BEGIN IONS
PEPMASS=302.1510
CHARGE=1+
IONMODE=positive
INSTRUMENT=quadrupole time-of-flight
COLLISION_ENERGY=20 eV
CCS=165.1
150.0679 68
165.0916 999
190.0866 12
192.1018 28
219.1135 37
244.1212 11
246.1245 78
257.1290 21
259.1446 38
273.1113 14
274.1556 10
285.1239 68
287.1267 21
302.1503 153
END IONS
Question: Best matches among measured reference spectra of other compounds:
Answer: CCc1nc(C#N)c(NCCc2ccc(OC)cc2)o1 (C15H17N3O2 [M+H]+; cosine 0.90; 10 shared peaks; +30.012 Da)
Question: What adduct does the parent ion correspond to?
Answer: [M+H]+
Question: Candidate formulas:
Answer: C8H21ClFN7O2 (+2.6 ppm), C16H19N3O3 (+3.6 ppm), C11H19F4N3O2 (+7.9 ppm), C21H19NO (-9.8 ppm); 30 CHNOPSFCl formulas within 10 ppm
Question: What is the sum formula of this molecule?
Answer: C16H19N3O3
Question: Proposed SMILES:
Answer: CCc1nc(C#N)c(NCCc2ccc(OC)c(OC)c2)o1
Question: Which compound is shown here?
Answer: 5-{[2-(3,4-dimethoxyphenyl)ethyl]amino}-2-ethyl-1,3-oxazole-4-carbonitrile
